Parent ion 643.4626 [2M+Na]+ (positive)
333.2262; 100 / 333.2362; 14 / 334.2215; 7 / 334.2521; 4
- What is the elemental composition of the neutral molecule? C16H30N4O2
- Instrument: Bruker timsTOF Pro 2
- Which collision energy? stepped 20/40/60 eV
